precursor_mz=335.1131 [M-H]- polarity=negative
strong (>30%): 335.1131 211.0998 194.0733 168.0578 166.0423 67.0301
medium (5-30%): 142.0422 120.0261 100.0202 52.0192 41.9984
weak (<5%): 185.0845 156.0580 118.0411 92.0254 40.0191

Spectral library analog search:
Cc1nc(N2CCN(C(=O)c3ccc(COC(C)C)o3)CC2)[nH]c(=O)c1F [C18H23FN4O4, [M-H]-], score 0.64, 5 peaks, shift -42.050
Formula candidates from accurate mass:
C18H19ClF2N2 (-0.3 ppm), C10H23ClF2N4O2S (+1.6 ppm), C13H16F4N4O2 (-1.7 ppm); 33 CHNOPSFCl formulas within 5 ppm
Neutral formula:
C13H16F4N4O2
Identify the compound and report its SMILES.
Cc1nc(N2CCN(C(=O)CCC(F)(F)F)CC2)[nH]c(=O)c1F
Which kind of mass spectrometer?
Orbitrap ID-X, MSn scans merged into one pseudo-MS2
Collision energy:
NCE 20/40/45/60 merged
